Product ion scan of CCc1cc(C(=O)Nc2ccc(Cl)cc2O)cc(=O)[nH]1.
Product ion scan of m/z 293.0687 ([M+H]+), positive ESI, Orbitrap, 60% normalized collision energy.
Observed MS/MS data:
MODERATE (5-30%)	56.049; 67.054 [C5H7+]; 77.038 [C6H5+]; 94.065 [C6H8N+]; 98.999 [C5H4Cl+]; 104.049 [C7H6N+]; 105.044 [C6H5N2+]; 114.010 [C5H5ClN+]; 122.060 [C7H8NO+]; 126.994 [C6H4ClO+]; 140.070; 142.005 [C6H5ClNO+]; 143.013; 154.005 [C7H5ClNO+]; 155.057; 230.037; 242.024 [C13H7ClN2O+]
MAJOR (>30%)	79.054; 95.049 [C6H7O+]; 123.067
